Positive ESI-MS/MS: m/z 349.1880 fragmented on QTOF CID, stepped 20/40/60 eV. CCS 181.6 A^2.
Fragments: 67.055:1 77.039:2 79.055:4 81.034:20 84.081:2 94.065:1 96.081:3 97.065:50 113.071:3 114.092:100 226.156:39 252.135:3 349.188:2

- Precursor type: [M+H]+
- Computed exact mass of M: 348.1798
- Key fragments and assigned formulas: 226.156 C11H20N3O2+; 114.092 C6H12NO+; 97.065 C6H9O+; 81.034 C5H5O+; 79.055 C6H7+
- Fragment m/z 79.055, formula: C6H7+
- Product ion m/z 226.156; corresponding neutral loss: C6H5NO2
- Deduce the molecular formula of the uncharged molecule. C17H24N4O4
- Moieties: urea; furan
- Name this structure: 3-[(furan-3-yl)methyl]-1-[(oxan-4-yl)[3-(propan-2-yl)-1,2,4-oxadiazol-5-yl]methyl]urea
- What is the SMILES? CC(C)c1noc(C(NC(=O)NCc2ccoc2)C2CCOCC2)n1
